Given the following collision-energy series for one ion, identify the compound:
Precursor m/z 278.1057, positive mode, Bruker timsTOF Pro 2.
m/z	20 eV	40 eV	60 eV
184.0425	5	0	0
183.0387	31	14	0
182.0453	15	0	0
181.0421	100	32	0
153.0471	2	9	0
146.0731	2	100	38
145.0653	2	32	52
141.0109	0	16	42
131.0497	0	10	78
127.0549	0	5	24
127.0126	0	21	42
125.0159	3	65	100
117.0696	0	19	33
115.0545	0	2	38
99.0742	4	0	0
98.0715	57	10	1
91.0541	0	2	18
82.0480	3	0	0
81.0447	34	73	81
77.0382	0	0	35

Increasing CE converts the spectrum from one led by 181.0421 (C10H10ClO+) to one led by 125.0159 (C7H6Cl+).
Adduct	[M+H]+
Fragments	181.0421 C10H10ClO+; 145.0653 C10H9O+; 141.0109 C7H6ClO+; 131.0497 C9H7O+; 127.0549 C10H7+; 125.0159 C7H6Cl+; 117.0696 C9H9+; 115.0545 C9H7+
Formula	C14H16ClN3O
Smiles	c12ccc(Cl)cc1OCCCC2NCc1ncc[nH]1
